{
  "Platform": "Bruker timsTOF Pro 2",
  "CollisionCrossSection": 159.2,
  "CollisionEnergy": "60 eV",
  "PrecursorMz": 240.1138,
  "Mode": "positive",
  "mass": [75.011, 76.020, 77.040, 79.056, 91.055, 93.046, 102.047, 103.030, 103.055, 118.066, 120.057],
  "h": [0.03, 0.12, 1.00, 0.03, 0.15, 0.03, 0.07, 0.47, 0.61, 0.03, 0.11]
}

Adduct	[M+H]+
Neutral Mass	239.1059
Precursor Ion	C14H14N3O+
Fragments	103.055 C8H7+; 103.030 C6H3N2+; 77.040 C6H5+
Diagnostic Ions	91.055 = benzyl/tropylium; 77.040 = phenyl
Formula	C14H13N3O
Rdbe	10
Groups	alcohol, nitrile, benzene ring, pyridine
Smiles	c1nc(NC(CO)c2ccccc2)ccc1C#N
Name	6-[(2-hydroxy-1-phenylethyl)amino]pyridine-3-carbonitrile
